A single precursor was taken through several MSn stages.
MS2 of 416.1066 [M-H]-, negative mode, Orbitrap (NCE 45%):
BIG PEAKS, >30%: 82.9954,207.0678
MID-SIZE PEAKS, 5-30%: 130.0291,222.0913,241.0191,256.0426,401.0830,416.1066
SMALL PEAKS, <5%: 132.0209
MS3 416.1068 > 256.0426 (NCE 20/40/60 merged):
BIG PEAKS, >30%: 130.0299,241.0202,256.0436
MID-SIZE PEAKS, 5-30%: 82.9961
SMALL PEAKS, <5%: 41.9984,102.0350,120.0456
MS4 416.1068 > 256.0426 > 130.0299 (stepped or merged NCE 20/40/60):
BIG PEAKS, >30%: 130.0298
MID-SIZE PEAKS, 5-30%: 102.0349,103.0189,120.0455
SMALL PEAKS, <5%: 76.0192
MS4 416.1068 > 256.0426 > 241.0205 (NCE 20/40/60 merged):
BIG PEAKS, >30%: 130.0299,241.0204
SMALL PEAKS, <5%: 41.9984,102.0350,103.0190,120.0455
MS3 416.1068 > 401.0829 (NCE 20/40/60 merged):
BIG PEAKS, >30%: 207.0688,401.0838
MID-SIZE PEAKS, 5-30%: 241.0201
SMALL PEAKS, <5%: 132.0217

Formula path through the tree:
C23H18N3O3S- -(CH3)-> C22H15N3O3S-
1. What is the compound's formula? C23H19N3O3S
2. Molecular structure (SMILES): c1(-c2c(NC(=O)c3cccs3)n(-c3ccccc3)nc(C)c2=O)ccc(OC)cc1
